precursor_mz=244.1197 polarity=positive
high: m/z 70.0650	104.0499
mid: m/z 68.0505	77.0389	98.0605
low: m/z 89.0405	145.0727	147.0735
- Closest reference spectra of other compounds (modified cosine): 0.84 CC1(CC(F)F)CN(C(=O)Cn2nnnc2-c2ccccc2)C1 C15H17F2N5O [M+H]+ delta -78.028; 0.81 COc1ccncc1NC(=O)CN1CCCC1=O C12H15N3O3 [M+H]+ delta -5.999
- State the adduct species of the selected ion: [M+H]+
- Which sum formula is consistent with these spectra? C12H13N5O
- Can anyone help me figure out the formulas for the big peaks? 98.0605 C5H8NO+, 70.0650 C4H8N+, 68.0505 C4H6N+
- Substructure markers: 77.0389 = phenyl
- Predicted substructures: amide, benzene ring
- Compound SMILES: O=C(Cn1nnc(-c2ccccc2)n1)NC1CC1
- Which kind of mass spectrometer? Bruker timsTOF Pro 2
- Which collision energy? 40 eV
- CCS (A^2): 157.7
